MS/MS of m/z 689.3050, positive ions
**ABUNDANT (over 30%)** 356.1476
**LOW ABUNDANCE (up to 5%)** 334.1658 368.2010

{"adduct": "[2M+Na]+", "formula": "C18H23NO5", "fragments": "356.1476 C18H23NNaO5+", "instrument": "Bruker timsTOF Pro 2", "collision_energy": "stepped 20/40/60 eV", "ccs": "252.4"}
